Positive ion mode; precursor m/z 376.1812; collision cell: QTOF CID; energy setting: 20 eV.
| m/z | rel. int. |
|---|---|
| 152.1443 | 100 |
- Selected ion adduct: [M+H]+
- Determine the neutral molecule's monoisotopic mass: 375.1729
- Possible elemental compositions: C15H23F6N3O (-1.6 ppm), C18H25N5O2S (+2.7 ppm), C13H26ClN9S (+5.0 ppm), C20H23F2N3O2 (-5.1 ppm); 72 CHNOPSFCl formulas within 10 ppm
- Best-fit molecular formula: C18H25N5O2S
- Which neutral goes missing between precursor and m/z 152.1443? C8H8N4O2S
- functional_groups: sulfone; tertiary amine; benzene ring; pyrrolidine
- What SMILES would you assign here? CS(=O)(=O)c1ccc(-n2nnnc2CN2CCC3(CCCCC3)C2)cc1
- Which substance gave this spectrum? 2-{[1-(4-methanesulfonylphenyl)-1H-1,2,3,4-tetrazol-5-yl]methyl}-2-azaspiro[4.5]decane
